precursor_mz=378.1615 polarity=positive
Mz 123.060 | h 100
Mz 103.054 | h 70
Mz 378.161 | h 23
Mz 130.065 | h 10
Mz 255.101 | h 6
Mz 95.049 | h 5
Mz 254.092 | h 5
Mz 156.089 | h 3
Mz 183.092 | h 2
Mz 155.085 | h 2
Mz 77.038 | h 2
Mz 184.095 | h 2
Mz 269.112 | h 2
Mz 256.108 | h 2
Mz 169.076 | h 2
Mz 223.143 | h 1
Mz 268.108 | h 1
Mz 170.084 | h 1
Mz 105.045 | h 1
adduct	[M+H]+
neutral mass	377.1540
candidate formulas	C22H20FN3O2 (+0.7 ppm), C10H29ClN7O2PS (+3.4 ppm), C18H29Cl2NO3 (+4.7 ppm); 49 CHNOPSFCl formulas within 5 ppm
formula	C22H20FN3O2
class	Amino acids, peptides, and analogues
smiles	c1(F)ccc(CCNC2=C(c3c(C)[nH]c4ccccc34)C(=O)N(C)C2=O)cc1
name	IM-12
instrument	Orbitrap ID-X
collision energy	stepped or merged NCE 20/30/60
